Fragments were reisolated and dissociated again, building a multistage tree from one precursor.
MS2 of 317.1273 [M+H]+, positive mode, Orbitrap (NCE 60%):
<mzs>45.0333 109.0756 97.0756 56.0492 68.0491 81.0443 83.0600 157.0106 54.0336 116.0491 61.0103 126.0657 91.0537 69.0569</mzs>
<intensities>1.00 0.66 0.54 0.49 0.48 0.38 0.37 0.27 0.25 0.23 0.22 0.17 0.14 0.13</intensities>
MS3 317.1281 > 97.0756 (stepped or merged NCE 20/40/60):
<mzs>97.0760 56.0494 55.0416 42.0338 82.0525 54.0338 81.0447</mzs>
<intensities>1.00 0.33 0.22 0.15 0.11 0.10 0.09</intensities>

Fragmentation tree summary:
C12H21N4O4S+ -(C7H12N2O4S)-> C5H9N2+
{"formula": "C12H20N4O4S", "smiles": "COCC(=O)N1CCN(S(=O)(=O)c2c(C)cnn2C)CC1"}
